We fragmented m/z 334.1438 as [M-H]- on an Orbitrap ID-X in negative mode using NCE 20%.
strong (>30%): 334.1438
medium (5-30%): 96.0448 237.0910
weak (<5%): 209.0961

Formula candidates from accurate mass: C16H22ClN5O (-0.6 ppm), C16H21F4NO2 (+0.7 ppm), C10H23F2N3O7 (+2.0 ppm), C21H21NO3 (-3.2 ppm); 21 CHNOPSFCl formulas within 5 ppm. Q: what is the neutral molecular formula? C21H21NO3. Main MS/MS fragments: 237.0910 C16H13O2-; 96.0448 C5H6NO-. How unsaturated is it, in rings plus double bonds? 12. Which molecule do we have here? N-(furan-2-ylmethyl)-3-(2-hydroxy-5-methylphenyl)-3-phenylpropanamide. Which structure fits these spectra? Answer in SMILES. Cc1ccc(O)c(C(CC(=O)NCc2ccco2)c2ccccc2)c1.
